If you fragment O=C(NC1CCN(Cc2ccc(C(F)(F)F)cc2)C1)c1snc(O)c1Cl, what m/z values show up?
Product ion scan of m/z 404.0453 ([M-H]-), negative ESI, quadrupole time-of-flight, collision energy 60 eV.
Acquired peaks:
243.9949 ... 9.0, 202.9682 ... 100.0, 139.9690 ... 8.5, 138.0252 ... 34.0, 137.0197 ... 8.3, 137.0160 ... 11.7, 132.9396 ... 28.6, 110.0066 ... 64.8, 97.9705 ... 11.6, 90.9406 ... 81.3, 83.9920 ... 9.4, 73.9691 ... 15.9
